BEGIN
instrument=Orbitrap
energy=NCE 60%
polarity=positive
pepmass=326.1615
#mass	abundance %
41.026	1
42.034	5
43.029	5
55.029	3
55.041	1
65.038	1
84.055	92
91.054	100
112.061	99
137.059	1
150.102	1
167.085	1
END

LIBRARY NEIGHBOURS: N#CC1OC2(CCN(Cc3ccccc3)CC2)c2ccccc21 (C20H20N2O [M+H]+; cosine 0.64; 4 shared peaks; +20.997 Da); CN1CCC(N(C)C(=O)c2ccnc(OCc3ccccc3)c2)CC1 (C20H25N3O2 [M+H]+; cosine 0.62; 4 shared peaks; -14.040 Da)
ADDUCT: [M+H]+
CANDIDATE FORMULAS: C14H28FNO2S2 (-1.0 ppm), C17H19N5O2 (+1.1 ppm), C12H22F3N5S (-1.8 ppm), C11H25Cl2N7 (-1.9 ppm), C14H23ClF3N3 (+3.0 ppm); 14 CHNOPSFCl formulas within 5 ppm
FORMULA: C17H19N5O2
FRAGMENTS: 112.061 C3H6N5+, 91.054 C7H7+
GROUPS: methoxy, benzene ring
SMILES: COc1cc(CNc2nnn(C)n2)ccc1OCc1ccccc1
